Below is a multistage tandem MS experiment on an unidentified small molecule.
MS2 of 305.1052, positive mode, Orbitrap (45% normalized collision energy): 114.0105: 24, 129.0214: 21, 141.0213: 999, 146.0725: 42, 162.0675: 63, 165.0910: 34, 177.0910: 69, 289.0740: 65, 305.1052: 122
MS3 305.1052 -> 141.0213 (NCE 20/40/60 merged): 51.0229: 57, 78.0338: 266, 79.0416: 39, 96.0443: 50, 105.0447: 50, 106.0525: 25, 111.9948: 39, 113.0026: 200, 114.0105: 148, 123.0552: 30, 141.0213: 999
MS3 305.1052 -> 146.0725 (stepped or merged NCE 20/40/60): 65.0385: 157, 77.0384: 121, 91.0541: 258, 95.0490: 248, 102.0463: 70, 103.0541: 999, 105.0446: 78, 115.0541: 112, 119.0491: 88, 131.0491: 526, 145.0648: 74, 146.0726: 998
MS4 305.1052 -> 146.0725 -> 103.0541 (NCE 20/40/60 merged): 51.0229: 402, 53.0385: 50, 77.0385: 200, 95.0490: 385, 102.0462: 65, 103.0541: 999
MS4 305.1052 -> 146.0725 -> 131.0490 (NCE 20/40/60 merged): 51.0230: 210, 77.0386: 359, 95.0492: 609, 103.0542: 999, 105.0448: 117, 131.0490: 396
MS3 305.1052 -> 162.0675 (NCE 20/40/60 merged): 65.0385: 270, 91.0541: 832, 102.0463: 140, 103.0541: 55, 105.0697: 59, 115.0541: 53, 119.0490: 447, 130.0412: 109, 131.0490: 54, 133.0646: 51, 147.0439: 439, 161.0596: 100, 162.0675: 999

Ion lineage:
C16H18ClN2O2+ -(C10H12O2)-> C6H6ClN2+
adduct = [M+H]+
formula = C16H17ClN2O2
smiles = COc1cc2c(cc1OC)CN(c1ccncc1Cl)CC2
